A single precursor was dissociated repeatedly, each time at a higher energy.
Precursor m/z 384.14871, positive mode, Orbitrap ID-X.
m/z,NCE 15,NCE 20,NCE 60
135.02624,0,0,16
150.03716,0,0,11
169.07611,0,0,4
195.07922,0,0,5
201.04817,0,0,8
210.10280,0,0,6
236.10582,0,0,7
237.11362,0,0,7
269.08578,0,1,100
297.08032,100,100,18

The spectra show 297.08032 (C15H13N4OS+) as the strongest signal at low energy, with 269.08578 (C14H13N4S+) taking its place at high energy.
Adduct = [M+H]+
Formula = C19H21N5O2S
Smiles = Cc1ccc(-n2ncc3c(C)nnc(SCC(=O)N4CCOCC4)c32)cc1
